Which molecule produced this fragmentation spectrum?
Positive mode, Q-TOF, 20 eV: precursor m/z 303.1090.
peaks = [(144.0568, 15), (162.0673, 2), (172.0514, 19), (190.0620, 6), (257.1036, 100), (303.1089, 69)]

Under [M+H]+, neutral M equals 303.1090 - 1.0073 = 302.1017 Da.
At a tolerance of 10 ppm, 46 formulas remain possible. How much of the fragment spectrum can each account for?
C14H14N4O4 +0.7 ppm, 100%
C11H15FN4O5 -3.1 ppm, 100%
C12H19N2O5P -4.7 ppm, 100%
Equal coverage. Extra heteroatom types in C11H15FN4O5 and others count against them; C14H14N4O4 stands (+0.7 ppm, RDBE 10).
Fragment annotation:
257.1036 C13H13N4O2+, loss of formic acid (or H2O + CO) (CH2O2)
172.0514 C9H6N3O+, loss of C5H9NO3
144.0568 C8H6N3+, loss of C6H9NO4
Fragmentation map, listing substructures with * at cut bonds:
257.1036 *C1CN(C(=O)c2cccc(-n3cccn3)n2)CCO1
172.0514 *C(=O)c1cccc(-n2cccn2)n1
144.0568 *c1cccc(-n2cccn2)n1
The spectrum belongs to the C14H14N4O4 compound O=C(O)C1CN(C(=O)c2cccc(-n3cccn3)n2)CCO1.
A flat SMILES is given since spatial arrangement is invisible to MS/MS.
